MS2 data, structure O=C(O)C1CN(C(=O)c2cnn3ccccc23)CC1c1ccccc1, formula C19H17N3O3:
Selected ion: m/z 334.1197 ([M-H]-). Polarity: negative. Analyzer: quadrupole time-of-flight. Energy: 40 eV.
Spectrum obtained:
115.0545; 6
117.0451; 15
117.0703; 100
CCS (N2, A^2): 184.6
